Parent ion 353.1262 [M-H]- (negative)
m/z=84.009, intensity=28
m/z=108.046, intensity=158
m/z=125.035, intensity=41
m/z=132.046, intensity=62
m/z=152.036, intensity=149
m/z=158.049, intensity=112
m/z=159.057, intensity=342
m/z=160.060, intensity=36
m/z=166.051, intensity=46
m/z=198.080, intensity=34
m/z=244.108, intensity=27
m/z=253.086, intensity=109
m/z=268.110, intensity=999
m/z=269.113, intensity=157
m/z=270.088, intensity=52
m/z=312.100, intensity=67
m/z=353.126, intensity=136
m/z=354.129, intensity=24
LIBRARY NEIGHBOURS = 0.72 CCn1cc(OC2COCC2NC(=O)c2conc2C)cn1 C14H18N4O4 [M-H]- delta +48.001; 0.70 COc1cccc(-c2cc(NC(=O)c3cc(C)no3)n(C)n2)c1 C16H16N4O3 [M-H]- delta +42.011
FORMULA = C18H18N4O4
SMILES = Cc1nocc1C(=O)NC1COCC1Oc1cnn(-c2ccccc2)c1
INSTRUMENT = Bruker timsTOF Pro 2
COLLISION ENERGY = 20 eV
CCS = 179.8
